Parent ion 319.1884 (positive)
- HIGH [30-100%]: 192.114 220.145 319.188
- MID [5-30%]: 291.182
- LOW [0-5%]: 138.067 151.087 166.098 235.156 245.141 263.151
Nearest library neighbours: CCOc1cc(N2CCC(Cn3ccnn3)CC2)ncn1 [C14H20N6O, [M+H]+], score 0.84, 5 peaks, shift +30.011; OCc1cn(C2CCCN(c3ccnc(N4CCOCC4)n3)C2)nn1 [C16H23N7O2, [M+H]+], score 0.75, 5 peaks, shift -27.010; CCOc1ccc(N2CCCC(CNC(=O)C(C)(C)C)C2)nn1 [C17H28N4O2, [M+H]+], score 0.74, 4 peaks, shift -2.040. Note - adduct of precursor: [M+H]+. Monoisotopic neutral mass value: 318.1804. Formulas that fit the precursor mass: C15H22N6O2 (+2.2 ppm), C15H30N2OS2 (+3.7 ppm), C12H26ClF3N4 (+4.1 ppm); 26 CHNOPSFCl formulas within 10 ppm. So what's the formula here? C15H22N6O2. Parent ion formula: C15H23N6O2+. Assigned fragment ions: 220.145 C12H18N3O+, 192.114 C10H14N3O+. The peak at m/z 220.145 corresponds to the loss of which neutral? C3H5N3O. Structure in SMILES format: CCOc1cc(N2CCCC(n3cc(CO)nn3)C2)nc(C)n1. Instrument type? Bruker timsTOF Pro 2. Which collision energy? 20 eV. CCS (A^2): 171.9.
